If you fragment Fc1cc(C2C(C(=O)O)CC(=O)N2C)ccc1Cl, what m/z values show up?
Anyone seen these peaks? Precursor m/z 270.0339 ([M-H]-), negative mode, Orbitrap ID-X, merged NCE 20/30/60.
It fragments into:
169.0222 [100] [C9H7ClF-]
190.0668 [5] [C11H9FNO-]
198.0122 [10] [C9H6ClFNO-]
226.0433 [9] [C11H10ClFNO-]
270.0330 [53] [C12H10ClFNO3-]
